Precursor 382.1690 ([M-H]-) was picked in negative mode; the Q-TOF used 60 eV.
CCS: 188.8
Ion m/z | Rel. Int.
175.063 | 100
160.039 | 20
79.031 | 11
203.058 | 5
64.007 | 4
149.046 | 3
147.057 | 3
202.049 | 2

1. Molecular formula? C20H22FN5O2
2. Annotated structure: Cn1ncc2c(=O)[nH]c(CCC(=O)N3CCC(c4ccc(F)cc4)CC3)nc21
